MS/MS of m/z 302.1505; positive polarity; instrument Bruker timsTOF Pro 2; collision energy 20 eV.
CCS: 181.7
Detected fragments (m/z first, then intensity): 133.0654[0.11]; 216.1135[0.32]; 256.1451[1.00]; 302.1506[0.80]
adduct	[M+H]+
neutral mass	301.1426
precursor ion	C16H20N3O3+
formula	C16H19N3O3
smiles	Cc1cc(C)cc(C(=O)Nc2cnn(C(C)(C)C(=O)O)c2)c1
